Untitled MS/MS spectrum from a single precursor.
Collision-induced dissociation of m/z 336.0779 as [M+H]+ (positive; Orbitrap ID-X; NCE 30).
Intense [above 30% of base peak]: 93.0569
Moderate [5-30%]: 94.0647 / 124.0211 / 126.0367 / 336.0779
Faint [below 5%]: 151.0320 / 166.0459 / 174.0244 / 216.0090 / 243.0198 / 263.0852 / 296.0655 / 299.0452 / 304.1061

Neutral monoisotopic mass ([M+H]+): 336.0779 - 1.0073 = 335.0706 Da
Searched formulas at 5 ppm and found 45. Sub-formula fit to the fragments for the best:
C11H18N3O5PS +0.4 ppm, 97%
C16H12F3N3S +0.7 ppm, 100%
C10H14FN5O5S +2.0 ppm, 98%
C11H10FN9OS -2.0 ppm, 96%
C13H13F4N3OS -2.8 ppm, 100%
Result: C16H12F3N3S (+0.7 ppm, RDBE 11). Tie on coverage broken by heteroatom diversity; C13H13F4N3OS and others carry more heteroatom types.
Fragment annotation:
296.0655 C16H11FN3S+, loss of F2H2
243.0198 C10H6F3N2S+, loss of C6H7N
216.0090 C9H5F3NS+, loss of C7H8N2
126.0367 C6H8NS+, loss of C10H5F3N2
124.0211 C6H6NS+, loss of C10H7F3N2
94.0647 C6H8N+, loss of C10H5F3N2S
93.0569 C6H7N+, loss of C10H6F3N2S
Note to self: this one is N#CC(=C(N)Sc1ccc(N)cc1)c1ccccc1C(F)(F)F, C16H12F3N3S.
